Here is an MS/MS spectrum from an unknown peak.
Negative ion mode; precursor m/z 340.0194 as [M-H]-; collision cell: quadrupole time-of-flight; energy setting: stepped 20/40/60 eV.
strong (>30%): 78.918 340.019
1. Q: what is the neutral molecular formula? C14H16BrNO4
2. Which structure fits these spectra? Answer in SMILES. COc1ccc(Br)c(C(=O)NC(C)(C(=O)O)C2CC2)c1
